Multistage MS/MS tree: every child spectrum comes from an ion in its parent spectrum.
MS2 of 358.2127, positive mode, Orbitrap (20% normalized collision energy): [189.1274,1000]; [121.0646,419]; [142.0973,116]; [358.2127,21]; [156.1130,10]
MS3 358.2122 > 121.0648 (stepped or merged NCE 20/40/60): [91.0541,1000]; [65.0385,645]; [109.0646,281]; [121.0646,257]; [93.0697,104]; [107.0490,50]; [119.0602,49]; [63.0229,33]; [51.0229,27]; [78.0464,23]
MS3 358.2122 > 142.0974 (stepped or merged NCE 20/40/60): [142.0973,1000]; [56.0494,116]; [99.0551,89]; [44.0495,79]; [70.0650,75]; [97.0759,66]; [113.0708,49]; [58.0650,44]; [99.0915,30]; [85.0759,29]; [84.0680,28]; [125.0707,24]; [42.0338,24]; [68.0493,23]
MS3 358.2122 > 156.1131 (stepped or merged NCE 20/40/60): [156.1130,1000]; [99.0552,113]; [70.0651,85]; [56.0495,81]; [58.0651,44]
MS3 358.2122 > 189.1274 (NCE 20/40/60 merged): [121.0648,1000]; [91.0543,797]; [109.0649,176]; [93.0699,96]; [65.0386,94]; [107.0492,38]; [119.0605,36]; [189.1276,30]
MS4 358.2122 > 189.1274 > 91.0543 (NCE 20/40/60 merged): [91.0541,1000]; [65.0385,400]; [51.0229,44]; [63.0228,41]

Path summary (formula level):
C20H28N3O3+ -(C12H19N3O2)-> C8H9O+
C20H28N3O3+ -(C14H16O2)-> C6H12N3O+
C20H28N3O3+ -(C7H11N3O2)-> C13H17O+ -(C6H10O)-> C7H7+
Adduct: [M+H]+
Formula: C20H27N3O3
Smiles: COc1ccccc1C1(C(=O)N2CCN3C(=O)NCC3C2)CCCCC1
